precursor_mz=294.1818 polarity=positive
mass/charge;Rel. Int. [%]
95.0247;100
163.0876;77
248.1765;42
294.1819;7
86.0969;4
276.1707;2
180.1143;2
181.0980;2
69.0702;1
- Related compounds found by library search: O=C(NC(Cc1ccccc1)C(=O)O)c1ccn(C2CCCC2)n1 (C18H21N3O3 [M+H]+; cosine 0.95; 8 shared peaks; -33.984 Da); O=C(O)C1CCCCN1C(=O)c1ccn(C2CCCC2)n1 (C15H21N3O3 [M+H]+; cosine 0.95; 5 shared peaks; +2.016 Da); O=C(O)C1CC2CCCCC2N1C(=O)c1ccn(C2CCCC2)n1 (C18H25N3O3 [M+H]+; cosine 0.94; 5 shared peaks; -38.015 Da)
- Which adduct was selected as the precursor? [M+H]+
- Formula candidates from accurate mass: C15H23N3O3 (+2.0 ppm), C13H28NO4P (-3.7 ppm), C10H24ClN7O (+4.9 ppm), C13H20FN7 (-6.5 ppm), C8H20FN9O2 (+7.2 ppm); 13 CHNOPSFCl formulas within 10 ppm
- What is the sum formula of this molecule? C15H23N3O3
- Observed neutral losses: CH2O2 (formic acid (or H2O + CO)) to 248.1765
- Diagnostic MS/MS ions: 86.0969 = leucine/isoleucine immonium
- SMILES: CC(C)CC(NC(=O)c1ccn(C2CCCC2)n1)C(=O)O
- MS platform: Bruker timsTOF Pro 2
- Energy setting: 20/40/60 eV combined
- CCS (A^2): 173.4
